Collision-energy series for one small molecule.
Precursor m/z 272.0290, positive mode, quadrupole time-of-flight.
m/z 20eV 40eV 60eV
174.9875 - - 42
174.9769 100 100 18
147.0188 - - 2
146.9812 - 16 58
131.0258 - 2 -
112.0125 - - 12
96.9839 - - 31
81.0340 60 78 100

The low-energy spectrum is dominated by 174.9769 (C7H2ClF2O+), the high-energy spectrum by 81.0340 (C5H5O+).
1. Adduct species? [M+H]+
2. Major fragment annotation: 174.9769 C7H2ClF2O+; 146.9812 C6H2ClF2+; 112.0125 C6H2F2+; 81.0340 C5H5O+
3. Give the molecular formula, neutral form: C12H8ClF2NO2
4. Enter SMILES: O=C(NCc1ccco1)c1cc(F)c(F)cc1Cl
